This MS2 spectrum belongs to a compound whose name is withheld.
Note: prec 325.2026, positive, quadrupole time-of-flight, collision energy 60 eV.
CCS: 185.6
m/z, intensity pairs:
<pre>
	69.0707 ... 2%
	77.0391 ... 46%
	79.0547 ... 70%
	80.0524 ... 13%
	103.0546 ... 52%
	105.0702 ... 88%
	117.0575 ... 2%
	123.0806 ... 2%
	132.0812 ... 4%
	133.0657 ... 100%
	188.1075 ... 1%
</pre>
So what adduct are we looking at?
[M+H]+
What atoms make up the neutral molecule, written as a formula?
C19H24N4O
Structure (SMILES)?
CCc1ccc(C(=O)N2CCc3nnn(C4CC(C)C4)c3C2)cc1
